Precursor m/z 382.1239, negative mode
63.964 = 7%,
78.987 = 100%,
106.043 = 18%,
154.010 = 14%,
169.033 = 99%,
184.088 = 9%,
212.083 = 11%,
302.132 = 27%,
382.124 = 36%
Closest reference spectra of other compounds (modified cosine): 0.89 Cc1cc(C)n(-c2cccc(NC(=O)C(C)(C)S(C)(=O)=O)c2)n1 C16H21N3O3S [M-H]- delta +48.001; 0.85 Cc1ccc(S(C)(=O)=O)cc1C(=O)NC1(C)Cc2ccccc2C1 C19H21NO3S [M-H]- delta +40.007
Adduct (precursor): [M-H]-
Molecular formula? C20H21N3O3S
Can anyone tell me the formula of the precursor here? C20H20N3O3S-
From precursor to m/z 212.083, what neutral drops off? C8H10O2S
SMILES: Cc1cc(C)n(-c2cccc(NC(=O)c3cc(S(C)(=O)=O)ccc3C)c2)n1
Instrument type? Bruker timsTOF Pro 2
Which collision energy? 40 eV
CCS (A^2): 201.8
